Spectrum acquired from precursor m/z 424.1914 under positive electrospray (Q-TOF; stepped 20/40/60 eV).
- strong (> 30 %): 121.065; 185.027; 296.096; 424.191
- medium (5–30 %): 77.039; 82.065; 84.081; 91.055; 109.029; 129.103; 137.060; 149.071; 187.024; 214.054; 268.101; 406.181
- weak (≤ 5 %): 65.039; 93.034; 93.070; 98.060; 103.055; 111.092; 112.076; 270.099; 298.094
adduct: [M+H]+
neutral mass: 423.1828
precursor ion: C20H30N3O5S+
fragments: 296.096 C14H18NO4S+, 268.101 C13H18NO3S+, 185.027 C8H9O3S+, 129.103 C6H13N2O+, 121.065 C8H9O+
diagnostic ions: 84.081 = tetrahydropyridinium (piperidine type); 77.039 = phenyl
formula: C20H29N3O5S
rdbe: 8
groups: amide, lactam, sulfonamide, benzene ring, piperidine
smiles: CCOc1ccc(S(=O)(=O)N2CCC(C(=O)NC3C(=O)NCCC3C)CC2)cc1
